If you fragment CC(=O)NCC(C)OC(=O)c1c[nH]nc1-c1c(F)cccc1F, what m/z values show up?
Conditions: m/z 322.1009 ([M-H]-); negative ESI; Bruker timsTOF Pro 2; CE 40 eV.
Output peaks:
72.046,4  98.062,9  100.040,9  114.056,21  116.072,19  136.020,7  150.028,5  151.037,8  159.035,9  179.043,91  203.026,100  223.033,9
